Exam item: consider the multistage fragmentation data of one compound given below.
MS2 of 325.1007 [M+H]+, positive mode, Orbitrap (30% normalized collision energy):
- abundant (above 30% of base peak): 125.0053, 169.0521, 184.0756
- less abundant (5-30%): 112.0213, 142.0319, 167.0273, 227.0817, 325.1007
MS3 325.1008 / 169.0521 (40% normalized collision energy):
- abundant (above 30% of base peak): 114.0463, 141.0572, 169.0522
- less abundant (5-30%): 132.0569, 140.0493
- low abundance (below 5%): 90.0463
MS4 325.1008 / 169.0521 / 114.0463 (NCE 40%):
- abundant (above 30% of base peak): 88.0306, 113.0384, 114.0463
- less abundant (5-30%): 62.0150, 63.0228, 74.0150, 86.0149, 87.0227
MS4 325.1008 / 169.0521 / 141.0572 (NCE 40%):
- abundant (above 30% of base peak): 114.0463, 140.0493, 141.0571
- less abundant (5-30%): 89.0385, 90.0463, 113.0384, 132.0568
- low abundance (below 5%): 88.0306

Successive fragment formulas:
C18H17N2O2S+, minus C7H10NOS gives C11H7NO+, minus C2HNO gives C9H6+
C18H17N2O2S+, minus C7H10NOS gives C11H7NO+, minus CO gives C10H7N+
Assigned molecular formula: C18H16N2O2S. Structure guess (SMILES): COc1ccc(C=NNC(=O)c2sccc2C)c2ccccc12.
